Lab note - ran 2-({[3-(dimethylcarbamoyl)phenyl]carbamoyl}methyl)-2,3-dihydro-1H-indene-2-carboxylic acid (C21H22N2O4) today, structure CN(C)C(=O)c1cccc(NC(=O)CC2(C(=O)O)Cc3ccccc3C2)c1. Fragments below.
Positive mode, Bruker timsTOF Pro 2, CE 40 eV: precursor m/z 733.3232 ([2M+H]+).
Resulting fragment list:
Big peaks (over 30%): 165.1025, 321.1602, 349.1548, 367.1650
Mid-size peaks (5 to 30%): 276.1014
Small peaks (up to 5%): 322.1093
CCS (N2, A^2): 266.5
